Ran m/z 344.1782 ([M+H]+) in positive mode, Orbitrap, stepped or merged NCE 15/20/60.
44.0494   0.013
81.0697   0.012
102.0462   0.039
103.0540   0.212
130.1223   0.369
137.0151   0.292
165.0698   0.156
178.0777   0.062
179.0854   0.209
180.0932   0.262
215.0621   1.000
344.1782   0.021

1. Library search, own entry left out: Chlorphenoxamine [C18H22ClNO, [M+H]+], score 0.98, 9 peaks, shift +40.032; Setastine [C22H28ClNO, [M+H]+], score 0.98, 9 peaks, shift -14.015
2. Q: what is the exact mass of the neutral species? 343.1703
3. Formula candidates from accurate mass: C11H29N5O3S2 (-0.8 ppm), C21H26ClNO (+1.8 ppm), C11H21N9O4 (-2.1 ppm), C20H26NO2P (+2.4 ppm), C15H28ClF2NO3 (-4.8 ppm); 22 CHNOPSFCl formulas within 5 ppm
4. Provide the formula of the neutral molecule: C21H26ClNO
5. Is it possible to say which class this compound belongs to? Benzene and substituted derivatives / Diphenylmethanes
6. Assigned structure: CN1CCCC1CCOC(C)(c1ccccc1)c1ccc(Cl)cc1
7. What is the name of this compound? clemastine
